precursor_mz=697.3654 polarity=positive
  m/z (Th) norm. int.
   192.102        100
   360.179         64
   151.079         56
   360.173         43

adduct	[2M+Na]+
formula	C18H27NO5
groups	carboxylic acid; amide; furan
name	3-ethoxy-2,2-dimethyl-1-[2-methyl-5-(propan-2-yl)furan-3-amido]cyclobutane-1-carboxylic acid
smiles	CCOC1CC(NC(=O)c2cc(C(C)C)oc2C)(C(=O)O)C1(C)C
instrument	Bruker timsTOF Pro 2
collision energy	60 eV
ccs	275.5
